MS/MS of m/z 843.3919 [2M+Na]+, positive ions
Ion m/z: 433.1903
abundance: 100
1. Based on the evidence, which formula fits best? C24H27FN2O3
2. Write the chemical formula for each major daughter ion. 433.1903 C24H27FN2NaO3+
3. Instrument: Bruker timsTOF Pro 2
4. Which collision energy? 60 eV
5. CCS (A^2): 281.0
